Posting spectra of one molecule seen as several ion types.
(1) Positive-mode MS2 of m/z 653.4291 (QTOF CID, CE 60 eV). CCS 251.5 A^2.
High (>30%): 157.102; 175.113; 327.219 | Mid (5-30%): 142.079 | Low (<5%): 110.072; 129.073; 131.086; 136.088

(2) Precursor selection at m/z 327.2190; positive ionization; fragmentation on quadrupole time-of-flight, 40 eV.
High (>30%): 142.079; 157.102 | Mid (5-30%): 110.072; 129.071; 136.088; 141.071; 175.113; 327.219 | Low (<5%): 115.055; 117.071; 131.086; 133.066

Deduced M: 326.2109 from 653.4291 as [2M+H]+, 326.2117 from 327.2190 as [M+H]+.
1. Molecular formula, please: C19H26N4O
2. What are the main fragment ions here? from the [2M+H]+ precursor, 327.219 C19H27N4O+, 175.113 C12H15O+, 157.102 C12H13+, 142.079 C11H10+, 136.088 C7H10N3+
3. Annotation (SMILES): CC(C)(CC)c1ccccc1C(=O)NC(C)c1nnc2n1CCC2
